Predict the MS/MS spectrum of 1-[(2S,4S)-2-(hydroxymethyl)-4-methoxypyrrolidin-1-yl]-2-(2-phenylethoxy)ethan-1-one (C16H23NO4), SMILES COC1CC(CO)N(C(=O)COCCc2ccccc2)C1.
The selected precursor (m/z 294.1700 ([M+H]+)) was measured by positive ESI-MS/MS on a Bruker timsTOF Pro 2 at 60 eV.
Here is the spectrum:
**over 30%** 77.0388 [C6H5+]; 79.0544 [C6H7+]; 103.0545 [C8H7+]; 105.0702 [C8H9+]
**up to 5%** 82.0654 [C5H8N+]
